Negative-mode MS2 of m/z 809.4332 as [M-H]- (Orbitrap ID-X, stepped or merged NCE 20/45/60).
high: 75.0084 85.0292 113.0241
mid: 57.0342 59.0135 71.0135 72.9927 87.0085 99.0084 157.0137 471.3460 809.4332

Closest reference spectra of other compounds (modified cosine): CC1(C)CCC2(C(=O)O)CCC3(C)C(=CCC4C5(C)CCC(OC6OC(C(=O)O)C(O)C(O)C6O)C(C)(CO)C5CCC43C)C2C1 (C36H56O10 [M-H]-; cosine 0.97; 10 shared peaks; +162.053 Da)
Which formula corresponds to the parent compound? C42H66O15
Which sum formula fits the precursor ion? C42H65O15-
Note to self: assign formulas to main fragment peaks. 113.0241 C5H5O3-, 99.0084 C4H3O3-, 85.0292 C4H5O2-, 75.0084 C2H3O3-, 71.0135 C3H3O2-
Likely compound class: Lipids and lipid-like molecules > Prenol lipids > Terpene glycosides
Canonical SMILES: CC1(C)CCC2(C(=O)OC3OC(CO)C(O)C(O)C3O)CCC3(C)C(=CCC4C5(C)CCC(OC6OC(C(=O)O)C(O)C(O)C6O)C(C)(CO)C5CCC43C)C2C1
What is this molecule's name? Ilexoside xlviii
